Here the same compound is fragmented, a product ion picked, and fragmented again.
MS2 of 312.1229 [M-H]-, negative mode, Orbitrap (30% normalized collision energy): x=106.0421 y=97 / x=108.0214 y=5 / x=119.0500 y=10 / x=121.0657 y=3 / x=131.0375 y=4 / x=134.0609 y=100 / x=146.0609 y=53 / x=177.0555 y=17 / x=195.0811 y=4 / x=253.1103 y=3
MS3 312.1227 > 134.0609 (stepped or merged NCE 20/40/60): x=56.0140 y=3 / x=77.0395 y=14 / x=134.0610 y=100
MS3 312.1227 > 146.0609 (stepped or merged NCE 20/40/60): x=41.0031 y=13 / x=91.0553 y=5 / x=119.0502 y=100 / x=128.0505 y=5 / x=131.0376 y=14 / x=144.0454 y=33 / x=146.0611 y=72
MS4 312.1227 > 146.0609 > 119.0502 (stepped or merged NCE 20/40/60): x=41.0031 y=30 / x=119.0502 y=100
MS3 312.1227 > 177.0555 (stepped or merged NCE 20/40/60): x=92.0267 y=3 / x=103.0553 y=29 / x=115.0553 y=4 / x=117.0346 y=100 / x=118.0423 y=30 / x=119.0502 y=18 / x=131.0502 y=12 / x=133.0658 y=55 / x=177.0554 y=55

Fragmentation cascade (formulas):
C18H18NO4- -(C10H10O3)-> C8H8NO-
C18H18NO4- -(C9H10O3)-> C9H8NO- -(CHN)-> C8H7O-
C18H18NO4- -(C8H9NO)-> C10H9O3-
Q: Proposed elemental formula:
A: C18H19NO4
Q: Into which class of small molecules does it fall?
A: Organic acids and derivatives > Carboxylic acids and derivatives > Amino acids, peptides, and analogues
Q: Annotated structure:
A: COc1ccccc1CC(C(=O)O)N(C)C(=O)c1ccccc1
